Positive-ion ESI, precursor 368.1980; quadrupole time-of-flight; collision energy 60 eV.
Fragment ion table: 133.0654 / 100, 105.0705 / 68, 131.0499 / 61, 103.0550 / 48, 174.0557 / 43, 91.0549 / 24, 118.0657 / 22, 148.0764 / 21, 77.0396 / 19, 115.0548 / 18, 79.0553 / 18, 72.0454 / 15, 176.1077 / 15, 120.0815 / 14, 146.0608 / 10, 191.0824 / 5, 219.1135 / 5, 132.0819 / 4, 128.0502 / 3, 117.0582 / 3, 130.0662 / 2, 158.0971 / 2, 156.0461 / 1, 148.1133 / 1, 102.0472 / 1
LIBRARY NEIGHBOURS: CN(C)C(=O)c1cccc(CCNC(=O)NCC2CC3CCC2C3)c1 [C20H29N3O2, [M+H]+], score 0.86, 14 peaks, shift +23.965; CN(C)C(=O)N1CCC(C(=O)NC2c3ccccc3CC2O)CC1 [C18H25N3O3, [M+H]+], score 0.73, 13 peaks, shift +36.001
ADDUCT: [M+H]+
CANDIDATE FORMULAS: C19H30NO4P (-1.4 ppm), C21H25N3O3 (+3.1 ppm), C12H30N7O2PS (-3.3 ppm), C11H23F2N9O3 (+4.2 ppm); 47 CHNOPSFCl formulas within 10 ppm
FORMULA: C21H25N3O3
PRECURSOR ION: C21H26N3O3+
FRAGMENTS: 174.0557 C10H8NO2+; 133.0654 C9H9O+; 131.0499 C9H7O+; 105.0705 C8H9+; 103.0550 C8H7+
DIAGNOSTIC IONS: 91.0549 = benzyl/tropylium, 77.0396 = phenyl
SMILES: CN(C)C(=O)c1cccc(CCNC(=O)NC2c3ccccc3CC2O)c1
